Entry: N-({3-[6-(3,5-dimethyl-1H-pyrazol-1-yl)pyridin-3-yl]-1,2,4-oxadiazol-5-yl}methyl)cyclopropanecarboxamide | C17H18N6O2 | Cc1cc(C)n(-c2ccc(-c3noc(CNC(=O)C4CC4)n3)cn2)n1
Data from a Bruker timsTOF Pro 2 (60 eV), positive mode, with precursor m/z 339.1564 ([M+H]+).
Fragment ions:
76.0185 = 11%
91.0294 = 9%
103.0293 = 77%
131.0607 = 27%
141.0453 = 10%
142.0529 = 22%
143.0542 = 16%
144.0570 = 10%
155.0609 = 98%
156.0686 = 100%
158.0719 = 49%
167.0486 = 25%
170.0732 = 12%
171.0561 = 11%
171.0839 = 11%
182.0724 = 13%
199.0988 = 92%
215.0931 = 13%
